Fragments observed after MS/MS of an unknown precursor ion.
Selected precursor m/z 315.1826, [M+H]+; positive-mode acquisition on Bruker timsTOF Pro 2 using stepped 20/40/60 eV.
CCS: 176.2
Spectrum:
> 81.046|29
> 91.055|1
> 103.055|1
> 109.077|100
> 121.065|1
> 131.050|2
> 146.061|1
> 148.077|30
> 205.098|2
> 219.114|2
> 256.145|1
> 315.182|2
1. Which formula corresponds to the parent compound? C17H22N4O2
2. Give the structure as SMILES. CCn1cc(CN(C)C(=O)C2NCCOc3ccccc32)cn1
